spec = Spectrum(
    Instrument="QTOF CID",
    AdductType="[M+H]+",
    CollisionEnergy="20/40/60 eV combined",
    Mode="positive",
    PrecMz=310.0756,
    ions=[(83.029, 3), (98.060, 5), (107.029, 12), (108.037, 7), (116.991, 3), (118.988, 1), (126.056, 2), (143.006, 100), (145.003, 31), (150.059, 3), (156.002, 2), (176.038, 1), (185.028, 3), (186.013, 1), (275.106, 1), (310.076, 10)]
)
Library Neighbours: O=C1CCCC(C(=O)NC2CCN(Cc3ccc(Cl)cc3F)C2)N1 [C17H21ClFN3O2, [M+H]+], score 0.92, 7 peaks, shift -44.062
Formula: C14H13ClFN3O2
Fragments: 143.006 C7H5ClF+; 108.037 C7H5F+; 107.029 C7H4F+; 98.060 C5H8NO+
Rdbe: 9
Smiles: CC1(c2nc(Cc3ccc(F)cc3Cl)no2)CCNC1=O
Name: 3-{3-[(2-chloro-4-fluorophenyl)methyl]-1,2,4-oxadiazol-5-yl}-3-methylpyrrolidin-2-one
